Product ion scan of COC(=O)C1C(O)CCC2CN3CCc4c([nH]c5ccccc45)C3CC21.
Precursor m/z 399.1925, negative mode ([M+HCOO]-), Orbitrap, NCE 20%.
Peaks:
```
'44.998','100' "CHO2-";
'335.175','8' "C21H23N2O2-";
'353.186','24' "C21H25N2O3-"
```
